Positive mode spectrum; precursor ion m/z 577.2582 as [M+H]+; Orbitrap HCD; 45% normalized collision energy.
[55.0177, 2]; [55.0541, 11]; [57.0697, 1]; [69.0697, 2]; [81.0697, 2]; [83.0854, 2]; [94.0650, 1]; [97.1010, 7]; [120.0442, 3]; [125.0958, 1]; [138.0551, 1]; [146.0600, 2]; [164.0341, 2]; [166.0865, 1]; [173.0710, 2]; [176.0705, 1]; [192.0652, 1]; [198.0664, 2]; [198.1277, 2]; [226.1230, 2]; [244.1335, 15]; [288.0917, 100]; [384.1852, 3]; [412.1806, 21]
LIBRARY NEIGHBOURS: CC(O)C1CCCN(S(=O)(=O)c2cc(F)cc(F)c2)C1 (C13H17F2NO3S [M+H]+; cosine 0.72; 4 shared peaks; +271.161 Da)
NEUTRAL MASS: 576.2519
FORMULA: C30H36N6O4S
PRECURSOR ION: C30H37N6O4S+
GROUPS: ester, amide, thioether, benzene ring, long alkyl chain
SMILES: CCOC(=O)c1cccc(NC(=O)CCCCCCCSc2nnc(Cc3nn(C)c(=O)c4ccccc34)n2C)c1
NAME: IL-15-IN-1
